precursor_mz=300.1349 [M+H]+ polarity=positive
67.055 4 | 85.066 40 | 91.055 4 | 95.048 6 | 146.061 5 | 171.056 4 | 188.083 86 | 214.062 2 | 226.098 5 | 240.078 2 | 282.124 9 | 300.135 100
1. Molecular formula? C16H17N3O3
2. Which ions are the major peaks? 282.124 C16H16N3O2+, 226.098 C13H12N3O+, 188.083 C10H10N3O+, 95.048 C6H7O+, 85.066 C5H9O+
3. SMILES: O=C(Nc1ncc(Oc2ccccc2)cn1)C1CCCCO1
4. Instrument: Bruker timsTOF Pro 2
5. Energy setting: 20/40/60 eV combined
6. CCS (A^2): 173.6
